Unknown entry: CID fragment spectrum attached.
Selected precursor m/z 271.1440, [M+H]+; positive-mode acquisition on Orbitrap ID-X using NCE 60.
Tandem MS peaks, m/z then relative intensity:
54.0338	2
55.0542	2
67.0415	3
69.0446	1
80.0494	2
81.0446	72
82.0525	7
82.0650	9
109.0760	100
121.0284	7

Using [M+H]+, the arithmetic 271.1440 - 1.0073 gives 270.1367 Da for M.
Mass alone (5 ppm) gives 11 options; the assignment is C16H18N2O2, error -0.4 ppm, RDBE 9.
Sub-formulas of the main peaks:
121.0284 C7H5O2+, loss of C9H14N2
109.0760 C6H9N2+, loss of C10H10O2
82.0525 C4H6N2+, loss of C12H13O2
81.0446 C4H5N2+, loss of C12H14O2
Annotated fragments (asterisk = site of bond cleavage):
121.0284 *Oc1ccc(C(*)=O)cc1
109.0760 *CCCc1cnc[nH]1
82.0525 *Cc1cnc[nH]1
81.0446 *Cc1cnc[nH]1
To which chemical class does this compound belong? Carbonyl compounds
The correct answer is ciproxifan, C16H18N2O2, SMILES O=C(c1ccc(OCCCc2cnc[nH]2)cc1)C1CC1.
